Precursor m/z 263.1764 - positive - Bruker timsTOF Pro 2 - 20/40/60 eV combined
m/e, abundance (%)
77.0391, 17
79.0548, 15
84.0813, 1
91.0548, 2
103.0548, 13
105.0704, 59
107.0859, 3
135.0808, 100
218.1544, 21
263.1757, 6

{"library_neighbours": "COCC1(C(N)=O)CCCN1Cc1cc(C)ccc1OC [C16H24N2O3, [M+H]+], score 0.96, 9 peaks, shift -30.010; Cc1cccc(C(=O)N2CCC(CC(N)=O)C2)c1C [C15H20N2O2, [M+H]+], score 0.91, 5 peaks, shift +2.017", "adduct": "[M+H]+", "formula": "C15H22N2O2", "neutral_losses": "CH3NO (formamide (or NH3 + CO)) to 218.1544", "diagnostic_ions": "91.0548 = benzyl/tropylium; 77.0391 = phenyl", "rdbe": "6", "groups": "amide, methoxy, secondary amine, benzene ring", "smiles": "O(C)c1cccc(CNC2(C(N)=O)CCCC2)c1C"}
